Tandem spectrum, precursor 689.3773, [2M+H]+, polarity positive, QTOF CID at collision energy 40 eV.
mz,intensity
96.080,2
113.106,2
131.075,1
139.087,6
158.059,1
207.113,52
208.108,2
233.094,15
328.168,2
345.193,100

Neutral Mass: 344.1848
Formula: C18H24N4O3
Groups: ester, methoxy, secondary amine, urea, pyridine, pyrrolidine
Smiles: COC(=O)c1ccc(CNC(=O)NCC23CC(CN2)C3)nc1C1CC1
Name: methyl 6-({[({2-azabicyclo[2.1.1]hexan-1-yl}methyl)carbamoyl]amino}methyl)-2-cyclopropylpyridine-3-carboxylate
